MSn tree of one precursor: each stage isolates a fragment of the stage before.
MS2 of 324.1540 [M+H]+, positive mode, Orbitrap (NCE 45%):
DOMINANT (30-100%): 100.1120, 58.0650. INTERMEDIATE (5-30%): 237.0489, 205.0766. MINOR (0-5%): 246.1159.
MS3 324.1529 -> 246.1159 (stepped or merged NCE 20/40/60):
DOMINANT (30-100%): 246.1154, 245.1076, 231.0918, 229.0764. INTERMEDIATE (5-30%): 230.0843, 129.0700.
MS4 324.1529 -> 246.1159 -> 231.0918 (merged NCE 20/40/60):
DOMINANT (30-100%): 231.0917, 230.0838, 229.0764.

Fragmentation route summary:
C19H22N3S+ -(C2H8NS)-> C17H14N2+ -(CH3)-> C16H11N2+
Question: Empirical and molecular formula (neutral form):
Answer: C19H21N3S
Question: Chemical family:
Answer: Benzothiazines / Phenothiazines
Question: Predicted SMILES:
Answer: CC(CN(C)C)CN1c2ccccc2Sc2ccc(C#N)cc21
Question: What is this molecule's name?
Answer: Cyamemazine
